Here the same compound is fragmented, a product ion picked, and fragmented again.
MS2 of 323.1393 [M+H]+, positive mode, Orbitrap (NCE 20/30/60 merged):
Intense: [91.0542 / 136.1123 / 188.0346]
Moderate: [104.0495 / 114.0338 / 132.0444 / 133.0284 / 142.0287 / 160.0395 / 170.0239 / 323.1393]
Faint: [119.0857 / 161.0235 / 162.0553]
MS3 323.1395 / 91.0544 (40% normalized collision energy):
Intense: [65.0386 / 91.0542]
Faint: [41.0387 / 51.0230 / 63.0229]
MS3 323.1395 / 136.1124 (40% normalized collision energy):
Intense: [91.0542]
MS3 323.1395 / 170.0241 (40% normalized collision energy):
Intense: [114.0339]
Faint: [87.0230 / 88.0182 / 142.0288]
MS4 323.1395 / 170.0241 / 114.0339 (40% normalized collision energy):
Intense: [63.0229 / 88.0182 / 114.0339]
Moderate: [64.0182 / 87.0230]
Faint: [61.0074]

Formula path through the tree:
C19H19N2O3+, minus C12H12N2O3 gives C7H7+
C19H19N2O3+, minus C10H5NO3 gives C9H14N+
C19H19N2O3+, minus C9H15NO gives C10H4NO2+, minus C2O2 gives C8H4N+
- Molecular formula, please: C19H18N2O3
- Structure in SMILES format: N#CC(=Cc1ccc(O)c(O)c1)C(=O)NCCCc1ccccc1
- Give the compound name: TYRPHOSTIN AG 555
